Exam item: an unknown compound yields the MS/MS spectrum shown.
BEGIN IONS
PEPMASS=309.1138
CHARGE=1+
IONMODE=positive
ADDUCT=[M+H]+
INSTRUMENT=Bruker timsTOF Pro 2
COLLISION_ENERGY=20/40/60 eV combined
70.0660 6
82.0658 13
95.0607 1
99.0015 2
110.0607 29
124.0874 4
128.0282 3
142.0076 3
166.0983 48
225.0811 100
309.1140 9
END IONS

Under [M+H]+, neutral M equals 309.1138 - 1.0073 = 308.1065 Da.
Formula: C12H16N6O2S, +3.2 ppm, RDBE 8 (one of 49 candidates at 10 ppm).
Working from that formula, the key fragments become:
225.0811 C9H13N4OS+, loss of C3H4N2O
166.0983 C8H12N3O+, loss of C4H5N3OS
110.0607 C6H8NO+, loss of C6H9N5OS
82.0658 C5H8N+, loss of C7H9N5O2S
70.0660 C4H8N+, loss of C8H9N5O2S; pyrrolinium (proline/pyrrolidine immonium)
Substructures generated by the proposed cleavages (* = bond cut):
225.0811 *C1CCCN1CC(=O)Nc1nnc(C)s1
166.0983 *CN1CCCC1c1noc(C)n1
110.0607 *C(=O)CN1CCCC1*
82.0658 *CN1CCCC1*
Our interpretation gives 2-[2-(5-methyl-1,2,4-oxadiazol-3-yl)pyrrolidin-1-yl]-N-(5-methyl-1,3,4-thiadiazol-2-yl)acetamide (C12H16N6O2S): Cc1nc(C2CCCN2CC(=O)Nc2nnc(C)s2)no1
